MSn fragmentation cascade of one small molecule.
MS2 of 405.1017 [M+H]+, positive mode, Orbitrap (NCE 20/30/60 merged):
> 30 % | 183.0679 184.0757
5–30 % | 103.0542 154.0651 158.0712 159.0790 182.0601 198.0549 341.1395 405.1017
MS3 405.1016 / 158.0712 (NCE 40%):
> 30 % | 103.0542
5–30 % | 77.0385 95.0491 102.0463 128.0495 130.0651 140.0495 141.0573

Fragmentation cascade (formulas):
C21H17N4O3S+, minus C12H9NO3S gives C9H8N3+
{"formula": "C21H16N4O3S", "smiles": "CN1C(=O)c2cccc3c(S(=O)(=O)Nc4cc(-c5ccccc5)[nH]n4)ccc1c23"}
